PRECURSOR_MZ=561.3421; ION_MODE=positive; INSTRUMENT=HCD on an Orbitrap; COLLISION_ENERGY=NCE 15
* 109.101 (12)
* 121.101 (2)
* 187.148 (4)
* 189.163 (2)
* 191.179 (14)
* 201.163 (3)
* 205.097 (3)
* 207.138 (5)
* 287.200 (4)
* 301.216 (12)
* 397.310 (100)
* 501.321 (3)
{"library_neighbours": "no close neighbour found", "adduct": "[M+H]+", "candidate_formulas": "C32H48O8 (-0.2 ppm), C33H47ClF2N2O (+0.6 ppm), C30H45FN4O5 (-4.6 ppm); 107 CHNOPSFCl formulas within 5 ppm", "formula": "C32H48O8", "precursor_ion": "C32H49O8+", "class": "Prenol lipids / Triterpenoids", "np_class": "Terpenoids / Triterpenoids / Dammarane and Protostane triterpenoids", "smiles": "CC(=O)OC1CC2C3(C)CCC(OC(=O)CC(=O)O)C(C)(C)C3CCC2(C)C2(C)CCC(C3(C)CCC(=O)O3)C12"}
